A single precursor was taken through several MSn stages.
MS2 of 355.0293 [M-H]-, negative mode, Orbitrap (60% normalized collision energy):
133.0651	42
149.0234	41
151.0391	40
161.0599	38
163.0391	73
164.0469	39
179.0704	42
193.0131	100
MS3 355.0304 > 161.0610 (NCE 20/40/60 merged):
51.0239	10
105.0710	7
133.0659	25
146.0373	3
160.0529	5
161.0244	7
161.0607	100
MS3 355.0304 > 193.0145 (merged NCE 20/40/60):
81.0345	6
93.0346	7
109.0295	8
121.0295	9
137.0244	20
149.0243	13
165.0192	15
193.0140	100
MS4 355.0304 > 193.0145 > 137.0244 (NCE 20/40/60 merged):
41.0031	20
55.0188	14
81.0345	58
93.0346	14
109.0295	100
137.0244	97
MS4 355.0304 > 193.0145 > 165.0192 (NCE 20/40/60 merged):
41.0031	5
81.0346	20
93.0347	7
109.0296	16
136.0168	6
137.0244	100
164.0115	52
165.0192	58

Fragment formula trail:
C14H11O11- -(C5H6O6)-> C9H5O5- -(C2O2)-> C7H5O3-
C14H11O11- -(C5H6O6)-> C9H5O5- -(CO)-> C8H5O4-
1. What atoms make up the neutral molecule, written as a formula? C14H12O11
2. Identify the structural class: Benzene and substituted derivatives
3. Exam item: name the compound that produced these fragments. (2R)-2-[(3S)-3-carboxy-5,6,7-trihydroxy-1-oxo-3,4-dihydro-1H-2-benzopyran-4-yl]butanedioic acid
4. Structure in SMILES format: O=C(O)CC(C(=O)O)C1c2c(cc(O)c(O)c2O)C(=O)OC1C(=O)O
5. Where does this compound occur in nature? Phyllanthus emblica, Terminalia chebula, Terminalia citrina
